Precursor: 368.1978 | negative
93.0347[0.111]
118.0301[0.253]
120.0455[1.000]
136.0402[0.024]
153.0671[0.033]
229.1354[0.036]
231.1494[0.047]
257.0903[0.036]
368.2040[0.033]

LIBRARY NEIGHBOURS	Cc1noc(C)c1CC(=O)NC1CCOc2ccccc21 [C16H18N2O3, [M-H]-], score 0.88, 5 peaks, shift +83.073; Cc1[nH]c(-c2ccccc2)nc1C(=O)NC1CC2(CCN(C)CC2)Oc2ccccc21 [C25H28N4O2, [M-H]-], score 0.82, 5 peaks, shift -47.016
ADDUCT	[M-H]-
FORMULA	C21H27N3O3
FRAGMENTS	120.0455 C7H6NO-; 118.0301 C7H4NO-; 93.0347 C6H5O-
SMILES	Cc1noc(C)c1CC(=O)NC1CC2(CCN(C)CC2)Oc2ccccc21
NAME	2-(3,5-dimethyl-1,2-oxazol-4-yl)-N-{1'-methyl-3,4-dihydrospiro[1-benzopyran-2,4'-piperidin]-4-yl}acetamide
INSTRUMENT	Bruker timsTOF Pro 2
COLLISION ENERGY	40 eV
CCS	204.0
